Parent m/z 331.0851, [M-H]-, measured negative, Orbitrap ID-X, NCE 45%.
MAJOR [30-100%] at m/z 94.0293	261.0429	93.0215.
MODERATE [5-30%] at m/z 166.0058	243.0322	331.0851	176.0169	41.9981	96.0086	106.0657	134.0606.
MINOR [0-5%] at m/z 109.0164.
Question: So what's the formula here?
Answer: C17H17ClN2O3
Question: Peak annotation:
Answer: 261.0429 C13H10ClN2O2-; 243.0322 C13H8ClN2O-; 166.0058 C8H5ClNO-; 134.0606 C8H8NO-; 106.0657 C7H8N-; 94.0293 C5H4NO-; 41.9981 CNO-
Question: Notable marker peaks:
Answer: 41.9981 = cyanate
Question: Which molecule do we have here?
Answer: N-(5-chloro-2-methylphenyl)-2-(oxolan-3-yloxy)pyridine-4-carboxamide
Question: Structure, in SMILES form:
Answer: Cc1ccc(Cl)cc1NC(=O)c1ccnc(OC2CCOC2)c1
